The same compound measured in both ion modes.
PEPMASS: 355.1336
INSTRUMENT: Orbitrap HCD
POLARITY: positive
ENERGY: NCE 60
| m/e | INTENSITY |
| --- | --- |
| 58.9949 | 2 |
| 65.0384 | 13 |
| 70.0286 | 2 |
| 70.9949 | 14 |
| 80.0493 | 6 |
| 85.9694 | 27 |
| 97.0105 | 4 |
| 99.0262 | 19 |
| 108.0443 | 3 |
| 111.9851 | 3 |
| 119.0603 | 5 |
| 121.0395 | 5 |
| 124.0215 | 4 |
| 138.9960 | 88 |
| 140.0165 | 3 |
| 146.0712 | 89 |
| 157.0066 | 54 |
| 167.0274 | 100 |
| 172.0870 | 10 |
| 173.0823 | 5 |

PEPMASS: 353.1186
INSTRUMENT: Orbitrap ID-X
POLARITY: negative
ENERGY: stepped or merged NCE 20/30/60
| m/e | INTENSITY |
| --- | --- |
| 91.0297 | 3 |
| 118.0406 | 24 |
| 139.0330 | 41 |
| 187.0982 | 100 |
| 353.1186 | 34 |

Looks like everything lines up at 354.1263 from 355.1336 as [M+H]+; 354.1259 from 353.1186 as [M-H]- neutral.
{"formula": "C17H18N6OS", "fragments": "from the [M+H]+ precursor, 172.0870 C10H10N3+, 167.0274 C7H7N2OS+, 146.0712 C8H8N3+, 138.9960 C5H3N2OS+, 80.0493 C5H6N+", "smiles": "N#Cc1ccc(N2CCN(C(=O)Nc3nc(C4CC4)cs3)CC2)nc1"}
